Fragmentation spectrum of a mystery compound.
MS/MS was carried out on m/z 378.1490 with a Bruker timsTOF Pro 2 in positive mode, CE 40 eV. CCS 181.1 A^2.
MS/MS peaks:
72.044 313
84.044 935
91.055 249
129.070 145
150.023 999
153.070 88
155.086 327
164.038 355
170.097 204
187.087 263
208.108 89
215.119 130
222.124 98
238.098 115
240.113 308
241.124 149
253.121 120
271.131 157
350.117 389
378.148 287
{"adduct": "[M+H]+", "neutral_losses": "C2H4 (ethylene) to 350.117", "formula": "C18H23N3O4S", "groups": "sulfonamide, benzene ring, morpholine", "name": "2-[5-(1-benzylcyclobutyl)-1,3,4-oxadiazol-2-yl]-4-methanesulfonylmorpholine", "smiles": "CS(=O)(=O)N1CCOC(c2nnc(C3(Cc4ccccc4)CCC3)o2)C1"}
